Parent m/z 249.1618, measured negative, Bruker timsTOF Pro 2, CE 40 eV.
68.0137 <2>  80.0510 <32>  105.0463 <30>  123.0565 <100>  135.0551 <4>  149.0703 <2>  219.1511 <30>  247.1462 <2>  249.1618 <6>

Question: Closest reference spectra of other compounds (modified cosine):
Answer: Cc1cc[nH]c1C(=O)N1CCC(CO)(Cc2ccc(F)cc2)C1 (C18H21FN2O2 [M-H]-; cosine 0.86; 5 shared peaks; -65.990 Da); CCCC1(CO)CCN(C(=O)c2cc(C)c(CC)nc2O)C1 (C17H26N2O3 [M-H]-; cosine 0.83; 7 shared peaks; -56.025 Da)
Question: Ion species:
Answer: [M-H]-
Question: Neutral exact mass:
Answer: 250.1681
Question: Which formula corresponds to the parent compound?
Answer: C14H22N2O2
Question: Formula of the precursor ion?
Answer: C14H21N2O2-
Question: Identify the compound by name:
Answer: [1-(3-methyl-1H-pyrrole-2-carbonyl)-3-(propan-2-yl)pyrrolidin-3-yl]methanol
Question: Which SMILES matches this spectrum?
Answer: Cc1cc[nH]c1C(=O)N1CCC(CO)(C(C)C)C1
